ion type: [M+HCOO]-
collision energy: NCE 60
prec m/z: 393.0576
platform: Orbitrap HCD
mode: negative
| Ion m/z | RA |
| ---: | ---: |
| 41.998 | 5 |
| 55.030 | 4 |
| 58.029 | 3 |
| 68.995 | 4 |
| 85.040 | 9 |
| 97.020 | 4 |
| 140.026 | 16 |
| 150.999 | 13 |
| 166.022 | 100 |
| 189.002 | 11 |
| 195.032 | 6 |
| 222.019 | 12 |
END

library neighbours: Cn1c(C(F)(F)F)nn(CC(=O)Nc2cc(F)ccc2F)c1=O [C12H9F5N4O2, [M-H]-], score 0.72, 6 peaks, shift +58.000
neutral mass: 348.0601
candidate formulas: C15H12N2O8 (+0.1 ppm), C13H12ClF3N4O2 (-2.0 ppm), C16H8N6O4 (-3.8 ppm), C10H21ClN2O5S2 (+3.9 ppm); 63 CHNOPSFCl formulas within 5 ppm
formula: C13H12ClF3N4O2
smiles: Cc1ccc(NC(=O)Cn2nc(C(F)(F)F)n(C)c2=O)cc1Cl
